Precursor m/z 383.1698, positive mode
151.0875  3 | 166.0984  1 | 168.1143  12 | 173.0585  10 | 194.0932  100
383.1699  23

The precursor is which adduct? [M+H]+. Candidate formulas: C9H23F4N8O2P (+2.0 ppm), C18H21F3N4O2 (+2.3 ppm), C16H30O8S (-9.5 ppm); 96 CHNOPSFCl formulas within 10 ppm. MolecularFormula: C18H21F3N4O2. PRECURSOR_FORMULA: C18H22F3N4O2+. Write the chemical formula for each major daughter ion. 194.0932 C9H12N3O2+. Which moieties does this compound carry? urea, benzene ring, piperidine, trifluoromethyl. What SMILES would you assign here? Cc1noc(C2CCN(C(=O)NCc3ccc(C(F)(F)F)cc3C)CC2)n1. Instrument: Bruker timsTOF Pro 2. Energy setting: 20 eV. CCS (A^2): 184.8.
